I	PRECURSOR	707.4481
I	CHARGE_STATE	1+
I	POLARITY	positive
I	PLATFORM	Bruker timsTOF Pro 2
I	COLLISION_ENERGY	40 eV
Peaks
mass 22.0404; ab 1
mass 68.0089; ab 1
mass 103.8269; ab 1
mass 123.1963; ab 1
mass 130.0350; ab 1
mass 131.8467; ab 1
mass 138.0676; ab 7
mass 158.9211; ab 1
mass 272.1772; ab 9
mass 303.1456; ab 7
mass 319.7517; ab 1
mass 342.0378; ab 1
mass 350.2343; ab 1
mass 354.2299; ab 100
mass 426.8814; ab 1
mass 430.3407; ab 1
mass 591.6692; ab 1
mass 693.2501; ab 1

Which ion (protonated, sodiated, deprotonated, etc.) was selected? [2M+H]+. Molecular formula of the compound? C20H27N5O. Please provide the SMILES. Cn1cncc1CNC(=O)N1CCC2(CCN(Cc3ccccc3)C2)C1.
